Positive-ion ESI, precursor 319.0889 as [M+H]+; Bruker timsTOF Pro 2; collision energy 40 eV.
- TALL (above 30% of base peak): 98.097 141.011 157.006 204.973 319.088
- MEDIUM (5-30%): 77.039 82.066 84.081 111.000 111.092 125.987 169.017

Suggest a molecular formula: C13H19ClN2O3S. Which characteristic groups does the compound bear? methoxy; secondary amine; sulfonamide; benzene ring; piperidine; aryl chloride. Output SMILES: COc1ccc(S(=O)(=O)NCC2CCCNC2)cc1Cl. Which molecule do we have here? 3-chloro-4-methoxy-N-[(piperidin-3-yl)methyl]benzene-1-sulfonamide.
